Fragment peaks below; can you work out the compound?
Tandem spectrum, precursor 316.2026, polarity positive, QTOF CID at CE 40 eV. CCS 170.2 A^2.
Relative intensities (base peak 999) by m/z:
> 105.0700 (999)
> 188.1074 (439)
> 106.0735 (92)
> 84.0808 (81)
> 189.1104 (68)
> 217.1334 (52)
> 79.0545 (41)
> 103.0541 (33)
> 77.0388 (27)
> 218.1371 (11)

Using [M+H]+, the arithmetic 316.2026 - 1.0073 gives 315.1953 Da for M.
Tolerance 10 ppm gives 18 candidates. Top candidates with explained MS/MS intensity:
C18H25N3O2 +2.1 ppm, 96%
C11H22FN9O +6.9 ppm, 96%
C13H23F2N7 -9.4 ppm, 88%
Result: C18H25N3O2 (+2.1 ppm, RDBE 8). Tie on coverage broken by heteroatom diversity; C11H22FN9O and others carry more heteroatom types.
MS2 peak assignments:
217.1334 C13H17N2O+, loss of C5H9NO
188.1074 C12H14NO+, loss of C6H12N2O
105.0700 C8H9+, loss of C10H17N3O2
103.0541 C8H7+, loss of C10H19N3O2
84.0808 C5H10N+, loss of C13H16N2O2
79.0545 C6H7+, loss of C12H19N3O2
Cleaved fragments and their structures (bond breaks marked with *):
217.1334 *c1cccc(CNC(=O)CN2CCC2C)c1
188.1074 *Cc1cccc(CN2CCCC2=O)c1
105.0700 *Cc1cccc(C*)c1
103.0541 *Cc1cccc(C*)c1
It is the C18H25N3O2 compound drawn as CC1CCN1CC(=O)NCc1cccc(CN2CCCC2=O)c1.
